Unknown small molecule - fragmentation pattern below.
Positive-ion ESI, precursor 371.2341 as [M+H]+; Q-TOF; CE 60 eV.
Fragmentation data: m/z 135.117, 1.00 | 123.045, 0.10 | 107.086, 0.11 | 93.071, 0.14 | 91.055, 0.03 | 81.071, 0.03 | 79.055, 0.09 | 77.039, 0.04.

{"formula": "C22H30N2O3", "groups": "amide; piperazine; furan", "smiles": "CCc1occc1C(=O)N1CCN(C(=O)C23CC4CC(CC(C4)C2)C3)CC1", "name": "1-(adamantane-1-carbonyl)-4-(2-ethylfuran-3-carbonyl)piperazine"}
